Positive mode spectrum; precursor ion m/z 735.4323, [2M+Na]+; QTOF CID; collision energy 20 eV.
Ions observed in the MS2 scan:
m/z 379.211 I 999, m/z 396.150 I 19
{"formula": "C20H28N4O2", "fragments": "379.211 C20H28N4NaO2+", "rdbe": "9"}
